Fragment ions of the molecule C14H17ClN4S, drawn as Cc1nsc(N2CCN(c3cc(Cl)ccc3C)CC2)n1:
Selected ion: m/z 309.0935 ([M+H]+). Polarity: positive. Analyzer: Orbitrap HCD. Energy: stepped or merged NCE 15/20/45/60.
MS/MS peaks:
74.0055 : 7; 101.0164 : 7; 118.0648 : 7; 132.0805 : 5; 133.0883 : 9
142.0430 : 9; 168.0575 : 9; 309.0935 : 100
